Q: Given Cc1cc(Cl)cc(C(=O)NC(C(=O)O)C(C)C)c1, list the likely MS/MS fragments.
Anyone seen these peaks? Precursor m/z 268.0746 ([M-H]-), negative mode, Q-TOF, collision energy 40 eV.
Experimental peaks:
119.050[26]
124.053[2]
125.015[87]
145.053[23]
179.058[2]
188.111[100]
198.997[2]
224.084[54]
CCS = 167.6
